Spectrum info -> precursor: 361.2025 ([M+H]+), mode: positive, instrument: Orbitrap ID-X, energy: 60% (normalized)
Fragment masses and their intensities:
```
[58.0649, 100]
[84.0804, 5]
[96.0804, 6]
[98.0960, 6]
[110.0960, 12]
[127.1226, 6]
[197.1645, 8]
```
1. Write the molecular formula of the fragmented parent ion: C19H26FN4O2+
2. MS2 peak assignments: 197.1645 C11H21N2O+; 127.1226 C7H15N2+; 110.0960 C7H12N+; 98.0960 C6H12N+; 58.0649 C3H8N+
3. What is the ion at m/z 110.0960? C7H12N+
4. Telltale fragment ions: 84.0804 = tetrahydropyridinium (piperidine type)
5. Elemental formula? C19H25FN4O2
6. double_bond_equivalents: 9
7. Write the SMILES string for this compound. CC(C)C(=O)NCC1CCCN(Cc2nc(-c3ccc(F)cc3)no2)C1
